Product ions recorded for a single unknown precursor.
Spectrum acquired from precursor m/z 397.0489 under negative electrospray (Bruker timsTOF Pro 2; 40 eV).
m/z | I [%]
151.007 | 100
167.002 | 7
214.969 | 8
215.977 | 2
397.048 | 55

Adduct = [M-H]-
Precursor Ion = C14H13F4N2O5S-
Fragments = 214.969 C7H2FNO4S-
Formula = C14H14F4N2O5S
Groups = methoxy, sulfonamide, benzene ring, piperidine, trifluoromethyl, aryl fluoride
Smiles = COC1(C(F)(F)F)CCN(S(=O)(=O)c2cc3oc(=O)[nH]c3cc2F)CC1
Name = 5-fluoro-6-{[4-methoxy-4-(trifluoromethyl)piperidin-1-yl]sulfonyl}-2,3-dihydro-1,3-benzoxazol-2-one
